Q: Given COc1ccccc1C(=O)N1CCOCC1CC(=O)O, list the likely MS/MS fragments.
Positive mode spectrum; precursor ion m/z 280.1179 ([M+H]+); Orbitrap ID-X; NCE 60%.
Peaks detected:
53.038:28[C4H5+] 77.038:82[C6H5+] 79.054:105[C6H7+] 92.025:74[C6H4O+] 95.049:440[C6H7O+] 105.033:28[C7H5O+] 107.049:20[C7H7O+] 135.044:999[C8H7O2+] 138.031:21[C7H6O3+]
